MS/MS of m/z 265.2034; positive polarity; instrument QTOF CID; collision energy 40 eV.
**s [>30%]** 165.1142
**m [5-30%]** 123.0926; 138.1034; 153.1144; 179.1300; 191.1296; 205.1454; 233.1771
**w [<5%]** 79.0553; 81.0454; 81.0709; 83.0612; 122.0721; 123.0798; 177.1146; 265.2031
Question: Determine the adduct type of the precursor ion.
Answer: [M+H]+
Question: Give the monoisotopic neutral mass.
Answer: 264.1950
Question: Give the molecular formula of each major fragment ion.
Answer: 233.1771 C13H21N4+; 205.1454 C11H17N4+; 191.1296 C10H15N4+; 179.1300 C9H15N4+; 165.1142 C8H13N4+; 153.1144 C7H13N4+; 138.1034 C7H12N3+; 79.0553 C6H7+
Question: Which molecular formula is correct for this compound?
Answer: C14H24N4O
Question: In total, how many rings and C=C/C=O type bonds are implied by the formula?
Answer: 5
Question: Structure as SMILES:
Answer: CCc1nnc(N2CCC(OC)CC2C)nc1CC
